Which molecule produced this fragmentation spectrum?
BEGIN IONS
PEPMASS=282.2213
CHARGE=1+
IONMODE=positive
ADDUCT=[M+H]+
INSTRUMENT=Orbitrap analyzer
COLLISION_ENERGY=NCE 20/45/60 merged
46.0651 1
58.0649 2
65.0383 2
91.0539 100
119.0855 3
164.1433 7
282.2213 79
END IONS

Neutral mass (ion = [M+H]+): 282.2213 - 1.0073 = 281.2140 Da.
Candidate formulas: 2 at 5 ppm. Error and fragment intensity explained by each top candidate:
C10H25F2N7 +0.3 ppm, 9%
C20H27N -1.2 ppm, 100%
best_formula=C20H27N ppm_error=-1.2 rdbe=8
Reading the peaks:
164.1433 C11H18N+, loss of C9H10
91.0539 C7H7+, loss of C13H21N; benzyl/tropylium
These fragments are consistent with Alverine, C20H27N (c1ccccc1CCCN(CC)CCCc1ccccc1).
